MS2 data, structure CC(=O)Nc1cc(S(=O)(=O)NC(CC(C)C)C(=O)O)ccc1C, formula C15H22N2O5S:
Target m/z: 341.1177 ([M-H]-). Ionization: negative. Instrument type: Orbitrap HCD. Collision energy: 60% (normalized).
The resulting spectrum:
strong (>30%): 148.0771 185.0393
medium (5-30%): 58.0298 79.9813 106.0665 121.0774 212.0391
weak (<5%): 78.9735
